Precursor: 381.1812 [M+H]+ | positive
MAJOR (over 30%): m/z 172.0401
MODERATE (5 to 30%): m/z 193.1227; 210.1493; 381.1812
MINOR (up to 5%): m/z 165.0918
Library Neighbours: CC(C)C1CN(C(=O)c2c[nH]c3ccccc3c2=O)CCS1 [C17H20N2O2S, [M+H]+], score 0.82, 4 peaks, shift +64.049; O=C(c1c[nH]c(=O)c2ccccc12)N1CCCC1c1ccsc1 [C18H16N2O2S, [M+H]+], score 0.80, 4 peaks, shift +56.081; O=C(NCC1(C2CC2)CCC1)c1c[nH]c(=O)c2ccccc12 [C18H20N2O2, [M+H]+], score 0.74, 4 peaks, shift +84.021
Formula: C22H24N2O4
Fragments: 210.1493 C12H20NO2+, 193.1227 C12H17O2+, 172.0401 C10H6NO2+
Groups: amide, benzene ring, pyridine
Smiles: c1(OCC)cc(CCNC(=O)c2c[nH]c(=O)c3ccccc23)ccc1OCC
Instrument: Bruker timsTOF Pro 2
Collision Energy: 20 eV
Ccs: 185.9
